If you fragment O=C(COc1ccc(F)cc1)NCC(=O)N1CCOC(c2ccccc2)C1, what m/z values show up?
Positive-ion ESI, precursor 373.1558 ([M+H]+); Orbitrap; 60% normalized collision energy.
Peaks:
#m/z  relative abundance  ion
42.0336  0.25  C2H4N+
97.0444  0.19  C6H6F+
105.0695  0.22  C8H9+
119.0726  0.24  C8H9N+
120.0804  0.20  C8H10N+
125.0394  1.00  C7H6FO+
129.0695  0.19  C10H9+
164.1069  0.53  C10H14NO+
